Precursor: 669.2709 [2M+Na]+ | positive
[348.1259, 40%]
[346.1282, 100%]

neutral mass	323.1401
formula	C16H22ClN3O2
instrument	Bruker timsTOF Pro 2
collision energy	40 eV
ccs	247.1
